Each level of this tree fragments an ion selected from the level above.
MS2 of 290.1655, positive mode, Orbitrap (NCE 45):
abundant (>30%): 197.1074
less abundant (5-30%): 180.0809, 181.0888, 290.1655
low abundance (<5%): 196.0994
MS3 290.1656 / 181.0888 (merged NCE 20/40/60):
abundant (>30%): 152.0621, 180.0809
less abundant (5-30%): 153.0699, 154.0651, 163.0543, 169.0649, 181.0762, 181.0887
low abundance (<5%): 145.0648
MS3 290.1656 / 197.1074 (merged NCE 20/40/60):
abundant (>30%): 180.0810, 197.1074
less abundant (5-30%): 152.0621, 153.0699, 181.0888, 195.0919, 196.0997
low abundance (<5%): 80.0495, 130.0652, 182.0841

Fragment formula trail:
C19H20N3+, minus C6H9N2 gives C13H11N+
C19H20N3+, minus C6H7N gives C13H13N2+
ADDUCT	[M+H]+
FORMULA	C19H19N3
SMILES	Nc1ccc(C(c2ccc(N)cc2)c2ccc(N)cc2)cc1
